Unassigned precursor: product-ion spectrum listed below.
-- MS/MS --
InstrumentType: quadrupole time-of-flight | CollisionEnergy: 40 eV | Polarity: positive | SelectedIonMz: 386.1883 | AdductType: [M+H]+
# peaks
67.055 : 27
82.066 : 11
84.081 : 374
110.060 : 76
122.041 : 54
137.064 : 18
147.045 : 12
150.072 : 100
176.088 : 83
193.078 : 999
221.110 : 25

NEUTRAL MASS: 385.1802
PRECURSOR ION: C21H25FN3O3+
FORMULA: C21H24FN3O3
RDBE: 11
SMILES: O=C(NCC1COc2ccccc2O1)N1CCC(Nc2ccc(F)cc2)CC1
NAME: N-[(2,3-dihydro-1,4-benzodioxin-2-yl)methyl]-4-[(4-fluorophenyl)amino]piperidine-1-carboxamide
